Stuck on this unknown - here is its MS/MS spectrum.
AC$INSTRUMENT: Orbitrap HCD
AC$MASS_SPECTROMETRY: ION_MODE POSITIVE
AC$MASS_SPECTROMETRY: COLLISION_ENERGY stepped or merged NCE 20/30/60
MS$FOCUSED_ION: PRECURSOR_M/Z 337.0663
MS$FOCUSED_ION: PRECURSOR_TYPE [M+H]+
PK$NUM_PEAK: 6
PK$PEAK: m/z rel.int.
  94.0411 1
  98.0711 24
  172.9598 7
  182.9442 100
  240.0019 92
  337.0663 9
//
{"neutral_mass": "336.0586", "fragments": "240.0019 C10H11BrNO+, 182.9442 C7H4BrO+, 98.0711 C4H8N3+", "formula": "C14H17BrN4O", "rdbe": "8", "groups": "amide; benzene ring; aryl bromide", "smiles": "c1c(Br)cccc1C(=O)NCC(C)n1nc(C)nc1C", "name": "3-Bromo-N-[2-(3,5-dimethyl-[1,2,4]triazol-1-yl)-propyl]-benzamide"}
